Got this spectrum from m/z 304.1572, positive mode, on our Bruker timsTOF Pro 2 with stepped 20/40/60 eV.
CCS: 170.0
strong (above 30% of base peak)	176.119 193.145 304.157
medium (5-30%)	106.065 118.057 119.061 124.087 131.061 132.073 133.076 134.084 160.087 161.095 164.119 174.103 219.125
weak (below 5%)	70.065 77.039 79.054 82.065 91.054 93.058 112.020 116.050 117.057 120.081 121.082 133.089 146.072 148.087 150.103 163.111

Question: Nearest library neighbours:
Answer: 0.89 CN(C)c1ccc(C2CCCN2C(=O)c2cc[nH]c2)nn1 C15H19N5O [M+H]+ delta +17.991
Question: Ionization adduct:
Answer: [M+H]+
Question: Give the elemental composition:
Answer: C15H18FN5O
Question: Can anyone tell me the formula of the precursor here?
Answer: C15H19FN5O+
Question: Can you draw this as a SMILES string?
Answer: CN(C)c1ccc(C2CCCN2C(=O)c2cc(F)c[nH]2)nn1
